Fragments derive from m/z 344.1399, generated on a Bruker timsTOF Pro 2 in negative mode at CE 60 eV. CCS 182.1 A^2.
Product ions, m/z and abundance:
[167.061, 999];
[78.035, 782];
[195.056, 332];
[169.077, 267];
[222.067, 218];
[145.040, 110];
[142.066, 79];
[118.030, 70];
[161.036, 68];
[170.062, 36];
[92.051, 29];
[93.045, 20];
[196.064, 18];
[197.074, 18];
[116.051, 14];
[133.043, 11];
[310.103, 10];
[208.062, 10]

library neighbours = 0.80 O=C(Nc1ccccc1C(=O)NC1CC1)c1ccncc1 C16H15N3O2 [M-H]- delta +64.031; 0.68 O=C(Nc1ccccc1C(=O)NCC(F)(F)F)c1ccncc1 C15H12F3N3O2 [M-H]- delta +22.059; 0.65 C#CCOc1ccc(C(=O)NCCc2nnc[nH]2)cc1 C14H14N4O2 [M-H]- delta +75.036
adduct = [M-H]-
formula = C21H19N3O2
fragments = 195.056 C12H7N2O-, 167.061 C11H7N2-, 78.035 C5H4N-
name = N-{2-[(1-phenylethyl)carbamoyl]phenyl}pyridine-4-carboxamide
smiles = C(=O)(Nc1ccccc1C(=O)NC(C)c1ccccc1)c1ccncc1
